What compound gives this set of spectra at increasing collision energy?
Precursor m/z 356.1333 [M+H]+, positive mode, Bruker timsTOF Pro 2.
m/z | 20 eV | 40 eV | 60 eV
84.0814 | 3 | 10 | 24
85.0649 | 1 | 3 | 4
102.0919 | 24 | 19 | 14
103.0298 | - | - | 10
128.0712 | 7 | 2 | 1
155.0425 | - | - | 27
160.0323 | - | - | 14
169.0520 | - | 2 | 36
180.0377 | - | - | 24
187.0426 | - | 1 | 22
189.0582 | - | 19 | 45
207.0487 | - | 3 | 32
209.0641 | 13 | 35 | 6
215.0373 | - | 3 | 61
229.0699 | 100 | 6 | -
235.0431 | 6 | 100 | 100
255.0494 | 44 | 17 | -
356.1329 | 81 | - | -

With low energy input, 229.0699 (C9H8F3N4+) is the prominent product ion; with high energy input, 235.0431 (C10H5F2N4O+) is.
{"fragments": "255.0494 C10H6F3N4O+, 235.0431 C10H5F2N4O+, 229.0699 C9H8F3N4+, 102.0919 C5H12NO+, 84.0814 C5H10N+", "formula": "C15H16F3N5O2", "smiles": "O=C(Nc1ccn(-c2ncccc2C(F)(F)F)n1)N1CCCC1CO"}
